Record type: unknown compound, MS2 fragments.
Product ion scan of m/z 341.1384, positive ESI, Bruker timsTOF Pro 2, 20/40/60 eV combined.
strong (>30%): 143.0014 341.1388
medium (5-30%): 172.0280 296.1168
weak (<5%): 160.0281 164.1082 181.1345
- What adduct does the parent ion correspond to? [M+H]+
- From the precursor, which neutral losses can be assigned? CH3NO (formamide (or NH3 + CO)) to 296.1168
- Formula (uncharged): C15H21ClN4O3
- 2D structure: N1(C(=O)c2nn(C)cc2Cl)CCC(C2CCC(C(N)=O)O2)CC1
